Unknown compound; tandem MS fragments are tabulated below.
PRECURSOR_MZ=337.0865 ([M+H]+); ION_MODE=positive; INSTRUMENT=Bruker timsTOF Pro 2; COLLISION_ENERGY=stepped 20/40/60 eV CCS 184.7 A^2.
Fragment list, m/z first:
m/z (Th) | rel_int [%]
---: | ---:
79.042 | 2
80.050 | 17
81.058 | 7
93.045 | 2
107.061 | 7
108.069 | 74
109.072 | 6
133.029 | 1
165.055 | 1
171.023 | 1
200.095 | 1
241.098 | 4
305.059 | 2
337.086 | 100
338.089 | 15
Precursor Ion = C15H17N2O5S+
Fragments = 108.069 C6H8N2+; 107.061 C6H7N2+; 80.050 C5H6N+
Formula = C15H16N2O5S
Smiles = COC(=O)c1ccc(S(=O)(=O)Nc2ccncc2C)cc1OC
